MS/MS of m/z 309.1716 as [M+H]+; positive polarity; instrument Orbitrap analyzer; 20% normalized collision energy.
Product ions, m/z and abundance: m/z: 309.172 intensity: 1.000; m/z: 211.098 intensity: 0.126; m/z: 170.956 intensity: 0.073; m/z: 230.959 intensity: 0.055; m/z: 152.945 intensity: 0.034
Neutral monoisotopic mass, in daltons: 308.1637
Formulas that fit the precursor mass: C15H29FOS2 (-0.2 ppm), C18H20N4O (+2.0 ppm), C17H25ClN2O (-4.0 ppm); 13 CHNOPSFCl formulas within 5 ppm
Give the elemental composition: C18H20N4O
Moieties: alcohol, benzene ring, pyrimidine
Structure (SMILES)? OC1CCC(Nc2nc(-c3ccccc3)nc3[nH]ccc23)CC1
Exam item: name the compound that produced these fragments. Derenofylline
